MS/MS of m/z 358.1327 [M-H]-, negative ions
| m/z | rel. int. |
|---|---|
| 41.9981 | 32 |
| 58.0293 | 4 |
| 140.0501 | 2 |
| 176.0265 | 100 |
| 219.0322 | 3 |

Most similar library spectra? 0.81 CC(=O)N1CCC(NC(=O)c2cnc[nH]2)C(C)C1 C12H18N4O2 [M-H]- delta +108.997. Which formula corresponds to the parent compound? C19H22ClN3O2. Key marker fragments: 41.9981 = cyanate. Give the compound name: 4-(4-chlorophenyl)-N-(4-acetamidocyclohexyl)-1H-pyrrole-2-carboxamide. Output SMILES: CC(=O)NC1CCC(NC(=O)c2cc(-c3ccc(Cl)cc3)c[nH]2)CC1. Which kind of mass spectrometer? Orbitrap ID-X. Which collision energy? NCE 60%.
